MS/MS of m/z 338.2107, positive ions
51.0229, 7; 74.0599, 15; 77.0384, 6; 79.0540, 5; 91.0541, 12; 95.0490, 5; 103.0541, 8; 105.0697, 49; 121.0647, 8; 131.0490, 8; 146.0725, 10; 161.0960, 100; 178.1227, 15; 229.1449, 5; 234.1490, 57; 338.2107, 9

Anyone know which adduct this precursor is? [M+H]+. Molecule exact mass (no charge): 337.2042. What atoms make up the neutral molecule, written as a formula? C22H27NO2. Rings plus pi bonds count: 10. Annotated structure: CCC(=O)N(C1CCc2c(cccc2OC)C1)C(C)c1ccccc1. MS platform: Orbitrap ID-X, MSn scans merged into one pseudo-MS2. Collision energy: stepped or merged NCE 15/20/40/60.
